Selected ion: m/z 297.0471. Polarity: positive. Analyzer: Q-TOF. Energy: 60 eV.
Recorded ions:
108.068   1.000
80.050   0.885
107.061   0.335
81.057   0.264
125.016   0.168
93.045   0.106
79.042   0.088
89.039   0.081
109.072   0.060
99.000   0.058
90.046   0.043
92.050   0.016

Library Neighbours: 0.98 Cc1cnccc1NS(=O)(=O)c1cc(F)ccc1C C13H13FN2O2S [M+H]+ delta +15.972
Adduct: [M+H]+
Neutral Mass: 296.0386
Candidate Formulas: C9H16Cl2F2O4 (+1.5 ppm), C19H8N2S (-3.4 ppm), C13H13ClN2O2S (+4.0 ppm), C9H13ClN2O7 (-4.4 ppm), C15H14Cl2O2 (+9.3 ppm); 73 CHNOPSFCl formulas within 10 ppm
Formula: C13H13ClN2O2S
Precursor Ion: C13H14ClN2O2S+
Diagnostic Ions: 125.016 = chlorobenzyl
Rdbe: 8
Smiles: Cc1cnccc1NS(=O)(=O)c1ccc(Cl)cc1C
